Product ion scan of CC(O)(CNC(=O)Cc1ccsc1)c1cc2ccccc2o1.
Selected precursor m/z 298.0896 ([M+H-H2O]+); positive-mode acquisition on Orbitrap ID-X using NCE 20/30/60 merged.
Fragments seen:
97.0103|38.2
105.0694|13.4
129.0694|8.1
133.0644|8.9
152.0163|7.9
159.0674|11.0
174.0912|100.0
298.0895|11.6
